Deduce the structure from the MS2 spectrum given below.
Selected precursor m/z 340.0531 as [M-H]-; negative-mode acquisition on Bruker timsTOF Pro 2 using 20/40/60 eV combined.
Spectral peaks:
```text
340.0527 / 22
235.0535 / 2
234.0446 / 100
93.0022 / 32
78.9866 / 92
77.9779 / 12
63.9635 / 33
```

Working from [M-H]-: M = 340.0531 + 1.0073 = 341.0604 Da.
104 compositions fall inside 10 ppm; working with C14H16ClN3O3S (+0.8 ppm; RDBE 8).
Peak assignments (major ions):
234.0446 C11H9ClN3O-, loss of C3H6O2S
93.0022 C2H5O2S-, loss of C12H10ClN3O
78.9866 CH3O2S-, loss of C13H12ClN3O
77.9779 CH2O2S-, loss of C13H13ClN3O
63.9635 O2S-, loss of C14H15ClN3O
Product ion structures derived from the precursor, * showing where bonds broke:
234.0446 *NC(=O)c1cn(-c2ccc(Cl)cc2)nc1C
93.0022 *CS(C)(=O)=O
78.9866 *S(C)(=O)=O
77.9779 *S(C)(=O)=O
Which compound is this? 1-(4-chlorophenyl)-N-(2-methanesulfonylethyl)-3-methyl-1H-pyrazole-4-carboxamide, C14H16ClN3O3S, SMILES Cc1nn(-c2ccc(Cl)cc2)cc1C(=O)NCCS(C)(=O)=O.
